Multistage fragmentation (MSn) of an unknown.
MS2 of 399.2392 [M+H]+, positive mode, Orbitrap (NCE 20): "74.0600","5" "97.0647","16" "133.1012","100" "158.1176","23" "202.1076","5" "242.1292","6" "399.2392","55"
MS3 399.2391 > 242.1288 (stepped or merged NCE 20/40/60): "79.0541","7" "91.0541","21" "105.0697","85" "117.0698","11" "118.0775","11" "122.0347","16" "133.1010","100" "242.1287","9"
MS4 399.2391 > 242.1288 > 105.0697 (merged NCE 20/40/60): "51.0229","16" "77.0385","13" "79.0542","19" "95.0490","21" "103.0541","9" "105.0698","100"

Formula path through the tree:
C22H31N4O3+ -(C8H15NO2)-> C14H16N3O+ -(C6H7N3O)-> C8H9+
Formula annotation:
C22H30N4O3
Structural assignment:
CC(C)c1ccc(Cn2nccc2NC(=O)N2CCOC3(CCCOC3)C2)cc1
